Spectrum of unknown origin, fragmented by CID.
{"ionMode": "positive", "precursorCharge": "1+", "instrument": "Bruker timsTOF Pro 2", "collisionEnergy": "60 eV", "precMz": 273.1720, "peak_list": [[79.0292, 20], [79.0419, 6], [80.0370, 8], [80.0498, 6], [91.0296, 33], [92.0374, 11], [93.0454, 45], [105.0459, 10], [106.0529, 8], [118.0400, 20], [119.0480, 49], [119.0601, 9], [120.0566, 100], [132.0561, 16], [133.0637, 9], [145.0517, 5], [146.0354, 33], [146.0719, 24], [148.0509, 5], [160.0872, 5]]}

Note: [M+H]+ assumed; M = 273.1720 - 1.0073 = 272.1647 Da.
We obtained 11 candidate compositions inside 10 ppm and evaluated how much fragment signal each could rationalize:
C12H21FN4O2 -0.5 ppm, 50%
C13H25N2O2P -2.4 ppm, 24%
C15H20N4O +3.7 ppm, 98%
C12H24N4OS -8.7 ppm, 24%
C8H17FN10 +9.4 ppm, 73%
Most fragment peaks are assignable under C15H20N4O, so it is kept (+3.7 ppm, RDBE 8).
Explained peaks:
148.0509 C7H6N3O+, loss of C8H15N
146.0354 C7H4N3O+, loss of C8H17N
145.0517 C7H5N4+, loss of C8H16O
120.0566 C6H6N3+, loss of C9H15NO
119.0480 C8H7O+, loss of C7H14N4
118.0400 C6H4N3+, loss of C9H17NO
80.0498 C5H6N+, loss of C10H15N3O
79.0419 C5H5N+, loss of C10H16N3O
Observed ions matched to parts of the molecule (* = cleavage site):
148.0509 *C(=O)c1cnc2cccnn12
146.0354 *C(=O)c1cnc2cccnn12
120.0566 *c1cnc2cccnn12
118.0400 *c1cnc2cccnn12
Result: N-cyclopropyl-N-(3-methylbutyl)imidazo[1,2-b]pyridazine-3-carboxamide | C15H20N4O | CC(C)CCN(C(=O)c1cnc2cccnn12)C1CC1
